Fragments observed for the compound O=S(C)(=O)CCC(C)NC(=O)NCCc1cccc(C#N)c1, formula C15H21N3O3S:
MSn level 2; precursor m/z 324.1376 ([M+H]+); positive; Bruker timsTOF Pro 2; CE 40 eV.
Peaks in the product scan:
big peaks: 81.001 [CH5O2S+], 130.066 [C9H8N+]
mid-size peaks: 103.055 [C8H7+], 135.048 [C5H11O2S+], 152.075 [C5H14NO2S+]
small peaks: 147.092 [C9H11N2+]
CCS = 169.4
